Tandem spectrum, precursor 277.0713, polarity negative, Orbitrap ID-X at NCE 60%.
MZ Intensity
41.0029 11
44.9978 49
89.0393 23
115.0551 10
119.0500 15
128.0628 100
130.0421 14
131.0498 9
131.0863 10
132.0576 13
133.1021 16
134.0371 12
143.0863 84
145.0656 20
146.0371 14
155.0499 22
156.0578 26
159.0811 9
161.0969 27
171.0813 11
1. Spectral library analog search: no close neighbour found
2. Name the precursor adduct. [M-H]-
3. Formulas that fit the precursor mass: C14H14O6 (-1.7 ppm), C10H10F4N4O (-1.8 ppm), C8H15N4O5P (+2.1 ppm), C10H11ClN8 (-3.4 ppm), C9H17F3O4S (-5.0 ppm); 19 CHNOPSFCl formulas within 5 ppm
4. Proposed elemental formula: C14H14O6
5. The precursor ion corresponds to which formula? C14H13O6-
6. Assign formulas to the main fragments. 161.0969 C11H13O-, 156.0578 C11H8O-, 155.0499 C11H7O-, 145.0656 C10H9O-, 143.0863 C11H11-, 128.0628 C10H8-, 89.0393 C7H5-, 44.9978 CHO2-
7. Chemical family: Lipids and lipid-like molecules > Prenol lipids
8. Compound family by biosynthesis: Terpenoids / Monoterpenoids / Iridoids monoterpenoids
9. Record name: beta-Dihydroplumericinic acid
10. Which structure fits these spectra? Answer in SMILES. CCC1C(=O)OC23C=CC4C(C(=O)O)=COC(OC12)C43
11. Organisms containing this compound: Himatanthus phagedaenicus
